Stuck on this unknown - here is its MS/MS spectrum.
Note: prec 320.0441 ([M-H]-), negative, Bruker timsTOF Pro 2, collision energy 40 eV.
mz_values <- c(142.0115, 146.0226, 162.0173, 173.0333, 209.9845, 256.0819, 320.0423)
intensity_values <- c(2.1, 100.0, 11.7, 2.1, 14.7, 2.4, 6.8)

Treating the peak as [M-H]- leaves a neutral of 320.0441 + 1.0073 = 321.0514 Da.
formula_candidates=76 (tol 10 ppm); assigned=C10H10F3N5O2S; error=+2.0 ppm; rdbe=7
MS2 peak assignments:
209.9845 C6H3F3NO2S-, loss of C4H6N4
146.0226 C6H3F3N-, loss of C4H6N4O2S
Matched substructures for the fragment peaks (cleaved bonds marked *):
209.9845 *S(=O)(=O)c1ccc(C(F)(F)F)nc1
146.0226 *c1ccc(C(F)(F)F)nc1
In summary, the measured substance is Cn1cnnc1CNS(=O)(=O)c1ccc(C(F)(F)F)nc1, of composition C10H10F3N5O2S.
